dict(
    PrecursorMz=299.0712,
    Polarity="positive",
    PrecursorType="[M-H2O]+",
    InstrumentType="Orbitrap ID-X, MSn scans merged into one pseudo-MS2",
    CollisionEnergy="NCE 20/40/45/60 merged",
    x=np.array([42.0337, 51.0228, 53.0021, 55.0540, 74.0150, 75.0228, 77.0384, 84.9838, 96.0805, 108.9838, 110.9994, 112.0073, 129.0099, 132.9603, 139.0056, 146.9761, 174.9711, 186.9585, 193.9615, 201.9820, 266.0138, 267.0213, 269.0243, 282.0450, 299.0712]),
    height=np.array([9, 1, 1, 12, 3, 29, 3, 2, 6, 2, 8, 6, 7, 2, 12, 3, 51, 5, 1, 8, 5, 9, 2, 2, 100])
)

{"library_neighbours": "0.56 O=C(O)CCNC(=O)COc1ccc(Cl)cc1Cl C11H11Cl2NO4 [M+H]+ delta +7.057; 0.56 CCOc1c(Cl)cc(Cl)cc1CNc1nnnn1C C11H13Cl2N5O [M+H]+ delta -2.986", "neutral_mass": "317.0834", "formula": "C15H15N3O3S", "precursor_ion": "C15H13N3O2S+", "groups": "pyridine; thiophene; pyrimidine", "smiles": "O1CCCC1Cn1c(=O)c2c3cccnc3sc2n(C)c1=O"}
